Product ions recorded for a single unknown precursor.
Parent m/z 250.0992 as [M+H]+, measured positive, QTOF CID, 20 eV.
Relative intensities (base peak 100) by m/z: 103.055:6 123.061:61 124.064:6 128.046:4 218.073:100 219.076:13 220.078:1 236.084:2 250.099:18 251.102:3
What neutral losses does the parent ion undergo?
CH4O (methanol) to 218.073
What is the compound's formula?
C12H12FN3O2
Structure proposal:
c1(C(=O)OC)ncn(CCc2ccccc2F)n1
